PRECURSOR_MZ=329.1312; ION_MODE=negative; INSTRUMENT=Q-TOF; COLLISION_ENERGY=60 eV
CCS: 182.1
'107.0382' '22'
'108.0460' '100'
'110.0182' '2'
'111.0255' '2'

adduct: [M-H]-
neutral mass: 330.1380
formula: C18H19FN2O3
precursor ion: C18H18FN2O3-
name: 2-fluoro-6-{4-[(3-methylpyridin-4-yl)oxy]piperidine-1-carbonyl}phenol
smiles: Cc1cnccc1OC1CCN(C(=O)c2cccc(F)c2O)CC1
